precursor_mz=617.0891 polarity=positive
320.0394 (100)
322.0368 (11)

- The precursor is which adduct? [2M+Na]+
- What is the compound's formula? C13H15NO3S2
- Instrument: Bruker timsTOF Pro 2
- Which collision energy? 20/40/60 eV combined
- Collision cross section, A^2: 216.1
